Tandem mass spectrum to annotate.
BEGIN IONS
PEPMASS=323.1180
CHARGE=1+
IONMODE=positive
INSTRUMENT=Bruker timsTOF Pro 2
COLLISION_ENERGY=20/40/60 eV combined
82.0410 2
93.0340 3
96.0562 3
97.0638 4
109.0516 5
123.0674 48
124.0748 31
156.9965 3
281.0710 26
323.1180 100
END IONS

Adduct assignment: [M+H]+. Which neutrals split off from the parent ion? C3H6 (propene) to 281.0710. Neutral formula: C14H18N4O3S. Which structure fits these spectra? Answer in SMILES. CC(C)Oc1ccc(S(=O)(=O)N2CCCn3ncnc32)cc1. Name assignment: 4-[4-(propan-2-yloxy)benzenesulfonyl]-4H,5H,6H,7H-[1,2,4]triazolo[1,5-a]pyrimidine.
